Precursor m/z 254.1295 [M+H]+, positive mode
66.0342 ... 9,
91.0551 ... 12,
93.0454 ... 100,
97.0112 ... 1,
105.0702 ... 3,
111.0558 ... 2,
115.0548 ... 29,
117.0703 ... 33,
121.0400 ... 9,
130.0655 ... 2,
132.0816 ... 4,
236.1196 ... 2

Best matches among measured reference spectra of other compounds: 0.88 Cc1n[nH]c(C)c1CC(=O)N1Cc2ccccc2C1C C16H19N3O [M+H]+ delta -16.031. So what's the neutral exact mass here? 253.1215. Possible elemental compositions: C15H15N3O (+2.8 ppm), C10H15F4N3 (+8.0 ppm), C10H21FNO3P (-8.2 ppm); 11 CHNOPSFCl formulas within 10 ppm. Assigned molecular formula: C15H15N3O. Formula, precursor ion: C15H16N3O+. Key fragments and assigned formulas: 117.0703 C9H9+; 115.0548 C9H7+; 93.0454 C5H5N2+. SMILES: Cc1cnc(C(=O)N2CCc3ccccc3C2)cn1. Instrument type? Bruker timsTOF Pro 2. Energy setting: 40 eV.
